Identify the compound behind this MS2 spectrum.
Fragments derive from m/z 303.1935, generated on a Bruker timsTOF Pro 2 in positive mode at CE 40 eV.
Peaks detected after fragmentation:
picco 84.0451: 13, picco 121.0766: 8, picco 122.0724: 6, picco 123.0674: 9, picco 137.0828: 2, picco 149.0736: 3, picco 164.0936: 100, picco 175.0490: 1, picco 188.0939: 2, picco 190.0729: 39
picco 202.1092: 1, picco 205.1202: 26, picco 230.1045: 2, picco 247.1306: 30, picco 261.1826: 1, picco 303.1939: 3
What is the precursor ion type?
[M+H]+
What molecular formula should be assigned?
C15H22N6O
Give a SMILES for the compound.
CCc1cc(NC2CC(=O)N(C(C)(C)C)C2)n2ncnc2n1
Give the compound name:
1-tert-butyl-4-({5-ethyl-[1,2,4]triazolo[1,5-a]pyrimidin-7-yl}amino)pyrrolidin-2-one
